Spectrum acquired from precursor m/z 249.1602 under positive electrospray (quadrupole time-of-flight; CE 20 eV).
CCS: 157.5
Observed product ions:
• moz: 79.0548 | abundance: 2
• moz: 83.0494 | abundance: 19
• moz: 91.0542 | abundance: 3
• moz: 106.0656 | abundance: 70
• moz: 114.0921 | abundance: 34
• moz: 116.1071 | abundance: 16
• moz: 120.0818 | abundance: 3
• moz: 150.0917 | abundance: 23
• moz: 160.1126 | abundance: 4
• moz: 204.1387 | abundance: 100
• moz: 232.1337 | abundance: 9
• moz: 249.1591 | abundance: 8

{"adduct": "[M+H]+", "formula": "C14H20N2O2", "rdbe": "6", "smiles": "CN(C(=O)C(N)c1ccccc1)C1CCOCC1"}
